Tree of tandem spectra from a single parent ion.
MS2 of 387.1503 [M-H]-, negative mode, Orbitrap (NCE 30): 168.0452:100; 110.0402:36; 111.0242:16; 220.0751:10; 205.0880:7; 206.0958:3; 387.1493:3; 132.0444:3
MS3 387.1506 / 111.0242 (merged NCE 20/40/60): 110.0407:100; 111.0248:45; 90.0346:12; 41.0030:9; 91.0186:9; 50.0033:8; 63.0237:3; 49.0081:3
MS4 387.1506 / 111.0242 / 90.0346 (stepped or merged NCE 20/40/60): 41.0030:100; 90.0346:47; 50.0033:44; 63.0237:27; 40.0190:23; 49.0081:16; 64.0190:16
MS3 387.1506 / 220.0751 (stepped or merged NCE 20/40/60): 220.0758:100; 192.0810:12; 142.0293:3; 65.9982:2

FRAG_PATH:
C24H20FN2O2-, minus C15H17FN2O2 gives C9H3-
Identify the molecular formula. C24H21FN2O2
In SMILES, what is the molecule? O=C(COc1ccc(F)cc1)NCC(c1ccccc1)c1c[nH]c2ccccc12
